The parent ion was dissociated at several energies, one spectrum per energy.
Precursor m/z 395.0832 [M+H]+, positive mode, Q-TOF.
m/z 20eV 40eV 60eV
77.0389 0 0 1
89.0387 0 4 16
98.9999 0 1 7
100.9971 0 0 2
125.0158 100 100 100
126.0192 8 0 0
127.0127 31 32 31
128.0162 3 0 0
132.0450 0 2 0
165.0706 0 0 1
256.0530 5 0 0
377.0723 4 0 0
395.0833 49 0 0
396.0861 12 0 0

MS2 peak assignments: 125.0158 C7H6Cl+, 89.0387 C7H5+
Composition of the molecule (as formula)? C18H19ClN2O4S
Top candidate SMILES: O=S(=O)(Cc1noc2ccccc12)N(CCCO)Cc1cccc(Cl)c1
